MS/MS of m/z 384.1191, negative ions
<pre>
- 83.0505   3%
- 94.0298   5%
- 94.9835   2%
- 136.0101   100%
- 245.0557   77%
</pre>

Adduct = [M-H]-
Neutral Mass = 385.1260
Candidate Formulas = C20H20FN3O2S (+0.9 ppm), C16H23ClF3NO4 (-1.0 ppm), C11H24Cl2F3N5O2 (+1.2 ppm); 122 CHNOPSFCl formulas within 10 ppm
Formula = C20H20FN3O2S
Fragments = 245.0557 C13H10FN2S-; 136.0101 C6H4N2S-; 94.0298 C5H4NO-
Rdbe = 12
Name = 1-[(4-fluorophenyl)methyl]-N-{5-hydroxyspiro[2.3]hexan-1-yl}-3-methyl-1H-thieno[2,3-c]pyrazole-5-carboxamide
Smiles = c12sc(C(=O)NC3CC34CC(O)C4)cc1c(C)nn2Cc1ccc(F)cc1
Instrument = Bruker timsTOF Pro 2
Collision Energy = 40 eV
Ccs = 201.0
